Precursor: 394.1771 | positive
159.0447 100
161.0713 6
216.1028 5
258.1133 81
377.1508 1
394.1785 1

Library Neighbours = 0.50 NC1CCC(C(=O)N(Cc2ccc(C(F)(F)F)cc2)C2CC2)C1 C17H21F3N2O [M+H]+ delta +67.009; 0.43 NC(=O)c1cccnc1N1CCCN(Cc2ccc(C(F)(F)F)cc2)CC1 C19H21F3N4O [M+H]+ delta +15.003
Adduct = [M+H]+
Candidate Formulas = C22H23N3O4 (+2.5 ppm), C14H24F5N3O4 (+2.9 ppm), C22H23F4NO (-4.5 ppm), C15H20FN9O3 (+6.4 ppm); 97 CHNOPSFCl formulas within 10 ppm
Formula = C22H23N3O4
Groups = amide; benzene ring
Smiles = CCN(CCC(=O)Nc1ccc(C(N)=O)cc1)C(=O)C1=Cc2ccccc2OC1
Instrument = Bruker timsTOF Pro 2
Collision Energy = 20 eV
Ccs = 206.7
